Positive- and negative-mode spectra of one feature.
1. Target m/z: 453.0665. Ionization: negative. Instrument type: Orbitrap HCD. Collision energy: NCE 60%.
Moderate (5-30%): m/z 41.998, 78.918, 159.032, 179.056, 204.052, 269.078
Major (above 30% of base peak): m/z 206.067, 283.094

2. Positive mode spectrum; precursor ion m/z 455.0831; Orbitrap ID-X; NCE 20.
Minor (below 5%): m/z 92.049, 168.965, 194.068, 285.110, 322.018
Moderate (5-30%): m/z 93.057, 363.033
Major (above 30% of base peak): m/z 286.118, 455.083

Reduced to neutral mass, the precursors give 454.0738 from 453.0665 as [M-H]-, 454.0758 from 455.0831 as [M+H]+.
FORMULA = C20H19BrN6O2
FRAGMENTS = from the [M+H]+ precursor, 363.033 C14H14BrN5O2+, 286.118 C13H14N6O2+, 168.965 C7H6Br+, 93.057 C6H7N+
SMILES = Cn1c(=O)c2c(nc(NCc3cccnc3)n2Cc2cccc(Br)c2)n(C)c1=O
